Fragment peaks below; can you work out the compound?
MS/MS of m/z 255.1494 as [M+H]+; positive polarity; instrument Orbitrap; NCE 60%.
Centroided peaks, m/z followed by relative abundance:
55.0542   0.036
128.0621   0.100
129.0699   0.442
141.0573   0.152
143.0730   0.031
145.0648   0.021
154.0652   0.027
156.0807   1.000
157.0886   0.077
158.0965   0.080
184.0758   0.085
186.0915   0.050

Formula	C16H18N2O
Smiles	Cc1ccc2nc(C)c(C(=O)NCC3CC3)cc2c1
